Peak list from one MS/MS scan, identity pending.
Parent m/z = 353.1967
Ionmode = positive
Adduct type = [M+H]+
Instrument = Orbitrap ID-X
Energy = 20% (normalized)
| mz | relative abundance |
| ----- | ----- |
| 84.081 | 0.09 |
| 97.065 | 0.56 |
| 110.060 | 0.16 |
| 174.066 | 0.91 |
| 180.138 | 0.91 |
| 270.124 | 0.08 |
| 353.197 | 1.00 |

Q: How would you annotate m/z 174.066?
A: C9H8N3O+
Q: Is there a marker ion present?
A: 84.081 = tetrahydropyridinium (piperidine type)
Q: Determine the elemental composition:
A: C20H24N4O2
Q: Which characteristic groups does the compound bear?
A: amide; pyridine; piperidine; pyrimidine
Q: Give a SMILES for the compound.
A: CC1(C)CC1C(=O)N1CCC(Oc2ncc(-c3ccncc3)cn2)CC1
